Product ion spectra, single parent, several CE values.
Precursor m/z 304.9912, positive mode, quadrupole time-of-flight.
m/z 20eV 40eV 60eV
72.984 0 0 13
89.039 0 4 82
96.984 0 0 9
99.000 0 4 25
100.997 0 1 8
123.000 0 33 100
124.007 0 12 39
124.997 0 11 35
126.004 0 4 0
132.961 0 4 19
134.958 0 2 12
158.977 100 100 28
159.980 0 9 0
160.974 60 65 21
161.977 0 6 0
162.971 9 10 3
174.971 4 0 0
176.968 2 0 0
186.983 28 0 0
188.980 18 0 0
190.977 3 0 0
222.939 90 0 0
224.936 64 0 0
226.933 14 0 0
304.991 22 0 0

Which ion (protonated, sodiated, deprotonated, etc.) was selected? [M+H]+
Product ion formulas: 222.939 C7H5Cl2O2S+, 124.007 C7H5Cl+, 123.000 C7H4Cl+, 89.039 C7H5+
Proposed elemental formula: C11H10Cl2N2O2S
Best-matching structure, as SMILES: c1c(C)c(S(=O)(=O)n2ccc(C)n2)cc(Cl)c1Cl
Annotated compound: 1-(4,5-dichloro-2-methylbenzenesulfonyl)-3-methyl-1H-pyrazole
